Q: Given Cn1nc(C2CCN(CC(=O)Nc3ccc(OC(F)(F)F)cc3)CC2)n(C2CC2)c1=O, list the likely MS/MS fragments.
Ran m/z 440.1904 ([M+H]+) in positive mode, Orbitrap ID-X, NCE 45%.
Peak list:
++ [5–30 %]: 70.0650 [C4H8N+] 96.0806 [C6H10N+]. +++ [> 30 %]: 192.1129 [C10H14N3O+] 235.1552 [C12H19N4O+].
